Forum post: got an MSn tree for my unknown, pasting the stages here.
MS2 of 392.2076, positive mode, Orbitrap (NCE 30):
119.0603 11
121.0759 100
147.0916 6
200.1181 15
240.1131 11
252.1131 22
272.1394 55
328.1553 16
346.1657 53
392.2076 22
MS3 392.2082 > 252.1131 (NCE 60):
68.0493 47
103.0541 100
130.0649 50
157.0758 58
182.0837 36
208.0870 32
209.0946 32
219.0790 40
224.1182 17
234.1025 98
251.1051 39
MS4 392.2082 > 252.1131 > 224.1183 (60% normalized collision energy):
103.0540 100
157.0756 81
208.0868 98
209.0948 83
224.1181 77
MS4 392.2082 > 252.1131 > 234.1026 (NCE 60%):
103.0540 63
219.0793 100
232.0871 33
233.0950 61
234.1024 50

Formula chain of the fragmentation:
C22H26N5O2+ -(C7H12N2O)-> C15H14N3O+ -(CO)-> C14H14N3+
C22H26N5O2+ -(C7H12N2O)-> C15H14N3O+ -(H2O)-> C15H12N3+
adduct: [M+H]+
formula: C22H25N5O2
smiles: CCOC(=O)c1nc2cc(C)c(C)cc2nc1N1CCN(c2ccccn2)CC1
name: ETHYL 6,7-DIMETHYL-3-[4-(PYRIDIN-2-YL)PIPERAZIN-1-YL]QUINOXALINE-2-CARBOXYLATE
